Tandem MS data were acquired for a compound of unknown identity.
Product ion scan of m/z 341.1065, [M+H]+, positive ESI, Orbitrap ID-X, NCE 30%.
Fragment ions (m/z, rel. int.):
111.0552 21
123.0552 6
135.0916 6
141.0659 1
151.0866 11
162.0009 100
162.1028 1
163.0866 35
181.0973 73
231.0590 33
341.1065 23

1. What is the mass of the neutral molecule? 340.0994
2. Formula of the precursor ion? C17H17N4O2S+
3. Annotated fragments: 231.0590 C12H11N2OS+, 163.0866 C9H11N2O+, 162.0009 C8H4NOS+, 151.0866 C8H11N2O+, 111.0552 C5H7N2O+
4. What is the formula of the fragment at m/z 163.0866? C9H11N2O+
5. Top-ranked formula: C17H16N4O2S
6. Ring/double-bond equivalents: 12
7. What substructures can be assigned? amide; benzene ring; thiazole
8. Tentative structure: Cc1ccc(=O)n(CC2CN(C(=O)c3ccc4ncsc4c3)C2)n1
